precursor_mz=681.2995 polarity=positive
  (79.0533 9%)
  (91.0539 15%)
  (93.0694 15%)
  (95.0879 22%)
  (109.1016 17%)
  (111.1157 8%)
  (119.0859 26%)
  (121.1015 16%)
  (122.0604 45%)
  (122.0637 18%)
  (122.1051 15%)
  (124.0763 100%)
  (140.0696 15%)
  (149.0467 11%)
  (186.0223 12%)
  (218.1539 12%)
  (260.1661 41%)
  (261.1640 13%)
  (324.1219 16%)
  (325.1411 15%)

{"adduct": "[2M+H]+", "formula": "C16H24N2O4S", "smiles": "COc1ccc(S(N)(=O)=O)cc1NC(=O)CCC1CCCCC1", "name": "3-cyclohexyl-N-(2-methoxy-5-sulfamoylphenyl)propanamide", "instrument": "Bruker timsTOF Pro 2", "collision_energy": "60 eV", "ccs": "257.8"}
